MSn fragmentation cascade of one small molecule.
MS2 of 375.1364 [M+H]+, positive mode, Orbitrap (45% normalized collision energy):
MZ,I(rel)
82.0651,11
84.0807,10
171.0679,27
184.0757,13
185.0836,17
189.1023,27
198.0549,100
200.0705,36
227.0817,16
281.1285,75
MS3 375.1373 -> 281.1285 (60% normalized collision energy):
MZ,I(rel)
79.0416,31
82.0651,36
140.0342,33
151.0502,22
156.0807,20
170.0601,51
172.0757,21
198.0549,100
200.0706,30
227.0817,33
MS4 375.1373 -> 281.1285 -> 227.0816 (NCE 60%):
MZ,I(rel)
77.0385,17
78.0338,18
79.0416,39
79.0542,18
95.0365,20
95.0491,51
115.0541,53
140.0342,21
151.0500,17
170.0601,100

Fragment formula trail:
C19H23N2O4S+ -(C2H6O2S)-> C17H17N2O2+ -(C4H6)-> C13H11N2O2+
Anyone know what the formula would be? C19H22N2O4S
Structure, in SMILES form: c1(C(=O)N2CCC(S(=O)(=O)CC)CC2)cnccc1Oc1ccccc1
